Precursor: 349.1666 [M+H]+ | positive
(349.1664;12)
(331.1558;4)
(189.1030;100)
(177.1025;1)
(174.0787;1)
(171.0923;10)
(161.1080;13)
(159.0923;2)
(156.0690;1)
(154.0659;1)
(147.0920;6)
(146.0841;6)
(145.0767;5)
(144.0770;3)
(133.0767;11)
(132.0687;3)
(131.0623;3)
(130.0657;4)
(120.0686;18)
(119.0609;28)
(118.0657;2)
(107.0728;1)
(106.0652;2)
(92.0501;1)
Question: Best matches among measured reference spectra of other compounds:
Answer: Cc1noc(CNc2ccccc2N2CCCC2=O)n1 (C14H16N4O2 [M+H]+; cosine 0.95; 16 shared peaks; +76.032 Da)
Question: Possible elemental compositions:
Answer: C20H20N4O2 (+2.0 ppm), C10H26F2N6OS2 (+4.5 ppm), C12H27ClF2N4OS (+8.9 ppm); 63 CHNOPSFCl formulas within 10 ppm
Question: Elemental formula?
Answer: C20H20N4O2
Question: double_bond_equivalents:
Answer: 13
Question: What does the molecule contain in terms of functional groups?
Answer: lactam; aniline nitrogen; benzene ring
Question: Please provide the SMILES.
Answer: Cc1cccc(-c2noc(CNc3ccccc3N3CCCC3=O)n2)c1
Question: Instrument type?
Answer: Bruker timsTOF Pro 2
Question: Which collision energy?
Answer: stepped 20/40/60 eV
Question: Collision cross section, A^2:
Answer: 180.6
